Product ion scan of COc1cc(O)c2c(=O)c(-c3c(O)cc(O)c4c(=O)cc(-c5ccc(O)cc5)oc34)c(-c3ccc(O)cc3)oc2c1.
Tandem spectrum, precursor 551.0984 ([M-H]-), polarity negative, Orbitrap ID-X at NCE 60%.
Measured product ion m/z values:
"m/z (Th)","I"
"65.0029","0.295"
"89.0029","0.097"
"91.0186","0.066"
"93.0342","1.000"
"97.0292","0.221"
"117.0342","0.262"
"121.0292","0.078"
"149.9955","0.101"
"165.0189","0.271"
"223.0391","0.086"
"265.0492","0.152"
"267.0284","0.246"
"322.0103","0.038"
"323.9893","0.048"
"385.0697","0.381"
"442.0325","0.039"
